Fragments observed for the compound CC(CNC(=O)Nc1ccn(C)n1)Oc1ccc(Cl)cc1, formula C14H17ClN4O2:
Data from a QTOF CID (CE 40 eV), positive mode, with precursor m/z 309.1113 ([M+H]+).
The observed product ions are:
strong (>30%): 124.0509 [C5H6N3O+]
medium (5-30%): 98.0712 [C4H8N3+] 96.0557 [C4H6N3+]
weak (<5%): 97.0631 181.1085 [C8H13N4O+] 81.0444 [C4H5N2+]
Collision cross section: 172.6
